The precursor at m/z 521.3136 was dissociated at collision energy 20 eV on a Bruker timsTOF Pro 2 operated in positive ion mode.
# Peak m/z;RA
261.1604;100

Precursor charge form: [2M+H]+. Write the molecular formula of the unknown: C15H20N2O2. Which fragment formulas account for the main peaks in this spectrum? 261.1604 C15H21N2O2+.
